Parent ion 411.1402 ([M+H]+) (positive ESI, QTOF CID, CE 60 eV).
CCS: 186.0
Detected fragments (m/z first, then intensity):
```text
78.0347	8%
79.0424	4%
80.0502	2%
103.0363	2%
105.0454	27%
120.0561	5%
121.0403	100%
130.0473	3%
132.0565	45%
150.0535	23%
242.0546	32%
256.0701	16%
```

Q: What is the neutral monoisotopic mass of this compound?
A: 410.1314
Q: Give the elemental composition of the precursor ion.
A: C17H18F3N6O3+
Q: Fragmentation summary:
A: 256.0701 C11H9F3N3O+, 242.0546 C10H7F3N3O+, 150.0535 C6H7F3N+, 120.0561 C6H6N3+
Q: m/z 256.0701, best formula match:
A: C11H9F3N3O+
Q: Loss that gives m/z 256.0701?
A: C6H9N3O2
Q: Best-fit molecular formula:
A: C17H17F3N6O3
Q: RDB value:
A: 11
Q: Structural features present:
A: methoxy; tertiary amine; pyridine; pyrrolidine; trifluoromethyl
Q: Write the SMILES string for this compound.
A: COCc1noc(CN2CCC(c3nc(-c4ccncc4)no3)(C(F)(F)F)C2)n1
